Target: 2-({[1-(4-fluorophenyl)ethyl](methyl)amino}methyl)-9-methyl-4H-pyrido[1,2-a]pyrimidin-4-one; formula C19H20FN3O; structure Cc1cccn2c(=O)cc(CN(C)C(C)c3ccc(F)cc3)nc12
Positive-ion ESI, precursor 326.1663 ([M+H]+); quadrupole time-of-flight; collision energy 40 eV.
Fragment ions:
| m/z | rel. int. | ion |
|---|---|---|
| 204.1138 | 26 | C11H14N3O+ |
| 186.1031 | 2 | C11H12N3+ |
| 176.1187 | 4 | C10H14N3+ |
| 173.0716 | 67 | C10H9N2O+ |
| 171.0799 | 3 |  |
| 162.1031 | 4 | C9H12N3+ |
| 161.0719 | 39 | C9H9N2O+ |
| 145.0765 | 22 | C9H9N2+ |
| 135.0920 | 2 |  |
| 123.0608 | 100 | C8H8F+ |
| 103.0548 | 47 |  |
| 96.0449 | 12 |  |
| 92.0500 | 2 |  |
| 77.0393 | 6 |  |
Ion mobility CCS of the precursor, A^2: 173.8
